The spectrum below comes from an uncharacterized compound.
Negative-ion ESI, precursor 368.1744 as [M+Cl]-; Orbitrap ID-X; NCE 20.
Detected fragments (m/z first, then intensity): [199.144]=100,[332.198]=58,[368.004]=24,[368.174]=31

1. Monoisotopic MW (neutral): 333.2052
2. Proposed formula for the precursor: C18H27ClN3O3-
3. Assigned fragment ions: 332.198 C18H26N3O3-; 199.144 C10H19N2O2-
4. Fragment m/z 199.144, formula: C10H19N2O2-
5. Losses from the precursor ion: ClH (hydrogen chloride) to 332.198
6. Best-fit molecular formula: C18H27N3O3
7. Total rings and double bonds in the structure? 7
8. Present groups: amide; methoxy; urea; benzene ring; piperidine
9. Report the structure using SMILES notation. COCC(C)NC(=O)C1CCCN(C(=O)Nc2cccc(C)c2)C1
